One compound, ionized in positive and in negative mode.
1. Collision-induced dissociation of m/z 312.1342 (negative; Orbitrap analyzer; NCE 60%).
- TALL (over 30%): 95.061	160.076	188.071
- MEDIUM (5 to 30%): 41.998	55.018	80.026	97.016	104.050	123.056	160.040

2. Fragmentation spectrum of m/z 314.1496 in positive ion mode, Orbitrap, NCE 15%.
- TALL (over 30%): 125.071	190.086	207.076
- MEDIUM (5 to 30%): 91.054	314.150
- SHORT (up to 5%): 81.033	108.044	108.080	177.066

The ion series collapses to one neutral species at 313.1415 from 312.1342 as [M-H]-; 313.1423 from 314.1496 as [M+H]+.
1. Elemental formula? C17H19N3O3
2. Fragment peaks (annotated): from the [M-H]- precursor, 188.071 C11H10NO2-, 160.076 C10H10NO-, 95.061 C5H7N2-, 55.018 C3H3O-, 41.998 CNO-
3. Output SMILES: CC(=NNC(=O)CCC(=O)NCc1ccccc1)c1ccco1
